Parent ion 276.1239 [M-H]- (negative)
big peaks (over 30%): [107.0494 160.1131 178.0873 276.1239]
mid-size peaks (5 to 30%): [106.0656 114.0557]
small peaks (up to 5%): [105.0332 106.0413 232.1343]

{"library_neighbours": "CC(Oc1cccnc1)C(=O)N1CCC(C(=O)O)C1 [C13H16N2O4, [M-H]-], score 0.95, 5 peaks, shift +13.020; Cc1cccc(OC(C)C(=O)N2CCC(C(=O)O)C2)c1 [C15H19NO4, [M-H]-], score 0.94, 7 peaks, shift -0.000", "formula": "C15H19NO4", "fragments": "178.0873 C10H12NO2-, 160.1131 C11H14N-, 114.0557 C5H8NO2-, 107.0494 C7H7O-, 106.0656 C7H8N-, 106.0413 C7H6O-", "smiles": "Cc1ccc(OC(C)C(=O)N2CCC(C(=O)O)C2)cc1", "instrument": "Bruker timsTOF Pro 2", "collision_energy": "20/40/60 eV combined", "ccs": "181.2"}
